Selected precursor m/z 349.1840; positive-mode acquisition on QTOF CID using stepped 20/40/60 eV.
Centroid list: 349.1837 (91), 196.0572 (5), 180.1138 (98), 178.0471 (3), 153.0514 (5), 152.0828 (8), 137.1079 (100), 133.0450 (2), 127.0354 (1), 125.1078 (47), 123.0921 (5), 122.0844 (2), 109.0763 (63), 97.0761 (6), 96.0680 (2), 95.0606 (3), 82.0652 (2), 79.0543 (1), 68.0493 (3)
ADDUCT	[M+H]+
CANDIDATE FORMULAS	C18H22F2N4O (+1.6 ppm), C16H28O8 (-4.9 ppm), C12H24F4N4O3 (-5.0 ppm), C13H28F3N2O3P (-6.4 ppm); 45 CHNOPSFCl formulas within 10 ppm
FORMULA	C18H22F2N4O
FRAGMENTS	180.1138 C9H14N3O+, 152.0828 C7H10N3O+, 125.1078 C7H13N2+, 109.0763 C6H9N2+, 97.0761 C5H9N2+
RDBE	9
SMILES	CCn1nc(C)c(CNC(=O)N2CCc3c(F)cc(F)cc3C2)c1C
